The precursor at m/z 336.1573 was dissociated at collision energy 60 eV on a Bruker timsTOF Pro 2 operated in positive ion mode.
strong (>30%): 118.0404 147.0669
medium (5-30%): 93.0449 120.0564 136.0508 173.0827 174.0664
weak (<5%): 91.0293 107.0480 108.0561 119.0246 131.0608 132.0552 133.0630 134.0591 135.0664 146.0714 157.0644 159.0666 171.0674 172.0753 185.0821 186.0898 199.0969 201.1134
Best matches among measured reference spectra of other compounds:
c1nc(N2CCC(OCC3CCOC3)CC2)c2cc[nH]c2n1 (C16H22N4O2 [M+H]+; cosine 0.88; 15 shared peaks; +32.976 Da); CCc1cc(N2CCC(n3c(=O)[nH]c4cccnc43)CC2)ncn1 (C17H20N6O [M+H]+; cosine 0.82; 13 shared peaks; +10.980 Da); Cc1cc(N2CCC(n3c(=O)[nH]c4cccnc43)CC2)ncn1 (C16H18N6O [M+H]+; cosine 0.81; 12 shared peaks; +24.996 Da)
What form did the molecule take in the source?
[M+H]+
Neutral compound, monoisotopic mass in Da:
335.1495
Candidate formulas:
C17H17N7O (+1.7 ppm), C11H22ClN7O3 (+8.2 ppm), C14H21N7OS (-8.4 ppm), C16H24F3NOS (-9.1 ppm); 46 CHNOPSFCl formulas within 10 ppm
Based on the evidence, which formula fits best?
C17H17N7O
Structure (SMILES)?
O=c1[nH]c2cccnc2n1C1CCN(c2ncnc3[nH]ccc23)CC1
Library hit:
3-(1-{7H-pyrrolo[2,3-d]pyrimidin-4-yl}piperidin-4-yl)-1H,2H,3H-imidazo[4,5-b]pyridin-2-one
